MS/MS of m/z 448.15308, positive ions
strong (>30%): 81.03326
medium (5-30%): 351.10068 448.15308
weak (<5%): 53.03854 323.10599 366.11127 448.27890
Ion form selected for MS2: [M+H]+. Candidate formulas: C16H23ClF5N5O2 (-0.5 ppm), C21H25N3O6S (-1.3 ppm), C19H22ClF4N5O (+2.0 ppm), C21H22FN3O7 (+3.6 ppm), C13H23F6N3O7 (+4.0 ppm); 107 CHNOPSFCl formulas within 5 ppm. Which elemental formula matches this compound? C21H25N3O6S. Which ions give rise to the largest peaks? 366.11127 C16H20N3O5S+; 351.10068 C16H19N2O5S+; 81.03326 C5H5O+. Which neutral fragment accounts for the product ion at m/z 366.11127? C5H6O. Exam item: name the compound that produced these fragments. 1-[(2-ETHYL-3-OXO-3,4-DIHYDRO-2H-1,4-BENZOXAZIN-6-YL)SULFONYL]-N-[(FURAN-2-YL)METHYL]PIPERIDINE-4-CARBOXAMIDE. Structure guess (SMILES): CCC1Oc2ccc(S(=O)(=O)N3CCC(C(=O)NCc4ccco4)CC3)cc2NC1=O. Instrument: Orbitrap ID-X. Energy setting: 15% (normalized).
